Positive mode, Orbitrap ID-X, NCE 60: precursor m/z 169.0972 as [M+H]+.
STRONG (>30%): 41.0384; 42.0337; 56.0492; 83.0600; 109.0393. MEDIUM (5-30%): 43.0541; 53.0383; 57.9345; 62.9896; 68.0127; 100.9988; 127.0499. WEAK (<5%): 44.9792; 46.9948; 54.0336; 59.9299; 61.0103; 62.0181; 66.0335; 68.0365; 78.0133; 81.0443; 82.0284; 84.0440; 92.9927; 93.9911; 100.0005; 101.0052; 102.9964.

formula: C8H12N2O2
smiles: Cc1nn(C(C)C)cc1C(=O)O
